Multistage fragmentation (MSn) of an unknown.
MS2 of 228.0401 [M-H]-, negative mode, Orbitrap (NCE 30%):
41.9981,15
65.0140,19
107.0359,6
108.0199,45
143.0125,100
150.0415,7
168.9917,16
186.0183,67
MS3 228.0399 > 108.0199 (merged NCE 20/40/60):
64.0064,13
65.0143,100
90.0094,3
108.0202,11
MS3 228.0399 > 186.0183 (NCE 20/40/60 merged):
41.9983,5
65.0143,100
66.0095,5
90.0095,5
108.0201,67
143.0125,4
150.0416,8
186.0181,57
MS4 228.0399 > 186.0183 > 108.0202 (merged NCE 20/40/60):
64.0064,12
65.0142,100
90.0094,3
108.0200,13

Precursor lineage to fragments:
C6H7ClN7O- -(CH2N2)-> C5H5ClN5O-
- What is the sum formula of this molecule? C6H8ClN7O
- Molecule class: Organoheterocyclic compounds > Diazines > Pyrazines
- Library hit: Amiloride
- Deduced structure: NC(N)=NC(=O)c1nc(Cl)c(N)nc1N
